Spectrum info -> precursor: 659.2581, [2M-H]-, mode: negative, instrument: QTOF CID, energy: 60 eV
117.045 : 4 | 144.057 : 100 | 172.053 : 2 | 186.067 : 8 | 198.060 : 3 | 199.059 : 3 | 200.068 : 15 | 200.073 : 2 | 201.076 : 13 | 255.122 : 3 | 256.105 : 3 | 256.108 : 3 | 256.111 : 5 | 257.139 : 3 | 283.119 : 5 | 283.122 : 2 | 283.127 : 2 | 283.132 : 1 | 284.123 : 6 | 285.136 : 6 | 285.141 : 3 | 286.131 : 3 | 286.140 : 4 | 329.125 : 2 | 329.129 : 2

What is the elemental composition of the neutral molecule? C16H18N4O4
Annotated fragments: 285.136 C15H17N4O2-, 186.067 C10H8N3O-, 144.057 C8H6N3-
Proper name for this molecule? 2-[N-(oxan-4-yl)-1-[4-(1H-1,2,4-triazol-1-yl)phenyl]formamido]acetic acid
Q: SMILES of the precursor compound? O=C(O)CN(C(=O)c1ccc(-n2cncn2)cc1)C1CCOCC1
